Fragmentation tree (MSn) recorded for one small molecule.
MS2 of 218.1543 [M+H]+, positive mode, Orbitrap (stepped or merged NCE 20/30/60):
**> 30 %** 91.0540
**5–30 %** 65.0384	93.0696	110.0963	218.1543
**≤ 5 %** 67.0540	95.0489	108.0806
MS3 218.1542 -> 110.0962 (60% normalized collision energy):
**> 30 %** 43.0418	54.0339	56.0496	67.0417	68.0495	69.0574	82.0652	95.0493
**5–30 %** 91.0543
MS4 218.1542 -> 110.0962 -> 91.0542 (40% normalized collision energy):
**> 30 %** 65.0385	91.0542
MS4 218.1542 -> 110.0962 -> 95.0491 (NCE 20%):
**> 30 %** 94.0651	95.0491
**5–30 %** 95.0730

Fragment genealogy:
C14H20NO+ -(C7H8O)-> C7H12N+ -(H5N)-> C7H7+
Formula: C14H19NO
Smiles: O(Cc1ccccc1)C1C(N)C2CCCC21
